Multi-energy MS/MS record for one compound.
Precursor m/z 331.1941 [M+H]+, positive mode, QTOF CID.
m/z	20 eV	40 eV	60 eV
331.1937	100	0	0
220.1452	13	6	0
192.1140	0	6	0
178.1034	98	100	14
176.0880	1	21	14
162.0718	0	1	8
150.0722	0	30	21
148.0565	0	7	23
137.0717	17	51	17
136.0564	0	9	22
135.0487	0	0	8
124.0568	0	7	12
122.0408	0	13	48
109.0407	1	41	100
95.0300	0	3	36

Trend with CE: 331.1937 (C18H24FN4O+) dominant early, 109.0407 (C5H5N2O+) dominant late.
{"fragments": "220.1452 C12H18N3O+, 178.1034 C11H13FN+, 176.0880 C11H11FN+, 150.0722 C9H9FN+, 148.0565 C9H7FN+, 137.0717 C7H9N2O+, 136.0564 C8H7FN+, 124.0568 C7H7FN+", "formula": "C18H23FN4O", "smiles": "CCn1nc(C)cc1C(=O)NC1CCCN(c2cccc(F)c2)C1"}
